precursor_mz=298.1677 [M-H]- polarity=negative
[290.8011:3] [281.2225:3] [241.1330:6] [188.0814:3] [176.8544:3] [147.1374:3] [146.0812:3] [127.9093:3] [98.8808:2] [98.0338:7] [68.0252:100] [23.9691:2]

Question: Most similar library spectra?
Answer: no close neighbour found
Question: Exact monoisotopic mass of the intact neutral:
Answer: 299.1746
Question: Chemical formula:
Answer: C16H21N5O
Question: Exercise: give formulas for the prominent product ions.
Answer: 68.0252 C2H2N3-
Question: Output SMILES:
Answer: O=C(NCc1c[nH]nn1)c1ccc(N2CCCCCC2)cc1
Question: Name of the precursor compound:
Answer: 4-(azepan-1-yl)-N-[(1H-1,2,3-triazol-4-yl)methyl]benzamide
Question: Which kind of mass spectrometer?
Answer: Bruker timsTOF Pro 2
Question: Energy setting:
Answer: 60 eV
Question: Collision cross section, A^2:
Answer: 190.1
